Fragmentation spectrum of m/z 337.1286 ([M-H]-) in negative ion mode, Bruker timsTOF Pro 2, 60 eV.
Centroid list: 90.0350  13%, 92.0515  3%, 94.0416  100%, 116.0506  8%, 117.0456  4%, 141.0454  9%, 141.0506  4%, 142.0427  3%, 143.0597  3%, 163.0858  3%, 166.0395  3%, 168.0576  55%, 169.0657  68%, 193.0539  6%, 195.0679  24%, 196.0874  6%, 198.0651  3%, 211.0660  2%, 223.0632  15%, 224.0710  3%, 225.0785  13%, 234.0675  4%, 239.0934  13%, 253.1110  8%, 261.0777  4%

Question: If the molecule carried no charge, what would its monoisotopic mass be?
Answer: 338.1354
Question: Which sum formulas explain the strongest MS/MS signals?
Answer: 253.1110 C14H13N4O-; 239.0934 C13H11N4O-; 225.0785 C12H9N4O-; 223.0632 C12H7N4O-; 195.0679 C11H7N4-; 141.0454 C9H5N2-; 94.0416 C4H4N3-; 90.0350 C6H4N-
Question: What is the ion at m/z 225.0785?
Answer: C12H9N4O-
Question: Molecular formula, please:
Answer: C16H17F3N4O
Question: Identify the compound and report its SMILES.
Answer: CCN(CCC(F)(F)F)C(=O)c1cccc(Nc2cnccn2)c1
